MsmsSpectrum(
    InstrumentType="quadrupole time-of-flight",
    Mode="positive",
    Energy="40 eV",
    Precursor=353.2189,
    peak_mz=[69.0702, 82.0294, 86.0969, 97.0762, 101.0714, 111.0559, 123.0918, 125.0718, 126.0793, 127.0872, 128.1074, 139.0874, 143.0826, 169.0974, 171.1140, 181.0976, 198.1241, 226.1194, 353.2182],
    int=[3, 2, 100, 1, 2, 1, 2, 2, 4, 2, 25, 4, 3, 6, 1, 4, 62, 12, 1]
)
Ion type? [M+H]+
Give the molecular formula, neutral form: C17H28N4O4
Contained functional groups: amide
Which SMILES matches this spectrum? CC(=O)NC(C(=O)N1CC(OCc2nnc(C(C)C)o2)C1)C(C)(C)C
